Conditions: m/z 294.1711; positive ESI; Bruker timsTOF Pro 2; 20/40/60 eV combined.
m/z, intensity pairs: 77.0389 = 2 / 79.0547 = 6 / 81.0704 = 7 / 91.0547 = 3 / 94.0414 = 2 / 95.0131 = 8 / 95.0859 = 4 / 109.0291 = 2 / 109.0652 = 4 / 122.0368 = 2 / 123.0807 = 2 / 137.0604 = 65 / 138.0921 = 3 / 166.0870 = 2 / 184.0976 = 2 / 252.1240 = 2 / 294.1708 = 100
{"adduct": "[M+H]+", "neutral_mass": "293.1627", "precursor_ion": "C16H24NO4+", "fragments": "137.0604 C8H9O2+; 95.0859 C7H11+; 95.0131 C5H3O2+; 81.0704 C6H9+; 79.0547 C6H7+", "formula": "C16H23NO4", "rdbe": "6", "groups": "carboxylic acid; amide; piperidine; furan", "smiles": "CC(C)c1occc1C(=O)N1CCC(CCC(=O)O)CC1"}
